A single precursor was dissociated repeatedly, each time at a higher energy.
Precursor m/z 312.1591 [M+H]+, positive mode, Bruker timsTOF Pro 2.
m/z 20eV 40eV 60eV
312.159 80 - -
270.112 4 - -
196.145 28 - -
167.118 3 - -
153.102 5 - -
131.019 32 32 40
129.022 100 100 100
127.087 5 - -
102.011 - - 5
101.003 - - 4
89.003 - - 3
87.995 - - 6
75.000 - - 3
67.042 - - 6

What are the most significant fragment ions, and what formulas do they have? 196.145 C10H18N3O+, 129.022 C5H6ClN2+. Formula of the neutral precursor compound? C14H22ClN5O. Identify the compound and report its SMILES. CC(C)N1C(=O)NC2CN(Cc3c(Cl)cnn3C)CCC21.
